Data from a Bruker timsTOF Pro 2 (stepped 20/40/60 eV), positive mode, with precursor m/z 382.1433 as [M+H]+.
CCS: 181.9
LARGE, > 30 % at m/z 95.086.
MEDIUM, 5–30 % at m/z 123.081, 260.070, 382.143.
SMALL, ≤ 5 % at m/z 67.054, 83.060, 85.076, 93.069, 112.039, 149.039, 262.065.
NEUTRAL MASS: 381.1358
PRECURSOR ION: C17H24N3O5S+
FRAGMENTS: 260.070 C9H14N3O4S+; 123.081 C8H11O+; 95.086 C7H11+
FORMULA: C17H23N3O5S
RDBE: 8
SMILES: NC(=O)c1ccc(S(=O)(=O)N2CCN(C(=O)C3CC4CCC3C4)CC2)o1
